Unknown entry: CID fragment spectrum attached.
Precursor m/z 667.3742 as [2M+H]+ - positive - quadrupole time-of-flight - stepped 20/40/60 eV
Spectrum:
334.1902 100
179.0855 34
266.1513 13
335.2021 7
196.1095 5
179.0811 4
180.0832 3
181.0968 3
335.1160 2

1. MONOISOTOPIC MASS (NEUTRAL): 333.1841
2. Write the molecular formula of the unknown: C21H23N3O
3. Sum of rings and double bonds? 12
4. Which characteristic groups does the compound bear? amide; benzene ring; imidazole
5. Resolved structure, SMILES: c1cn(Cc2ccc(-c3ccccc3CNC(=O)C(C)C)cc2)cn1
